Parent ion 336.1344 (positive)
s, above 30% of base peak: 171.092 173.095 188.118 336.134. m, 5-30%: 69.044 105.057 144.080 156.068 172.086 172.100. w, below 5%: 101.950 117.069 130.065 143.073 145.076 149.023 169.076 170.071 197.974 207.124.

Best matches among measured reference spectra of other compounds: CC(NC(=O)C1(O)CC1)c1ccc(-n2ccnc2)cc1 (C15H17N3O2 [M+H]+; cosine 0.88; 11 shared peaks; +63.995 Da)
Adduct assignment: [M+H]+
Give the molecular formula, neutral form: C19H17N3O3
Canonical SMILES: c1cc(-n2ccnc2)ccc1C(C)NC(=O)c1ccccc1C(=O)O
Name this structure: N-[1-(4-Imidazol-1-yl-phenyl)-ethyl]-phthalamic acid
Instrument: Orbitrap ID-X
CE: NCE 20/30/60 merged
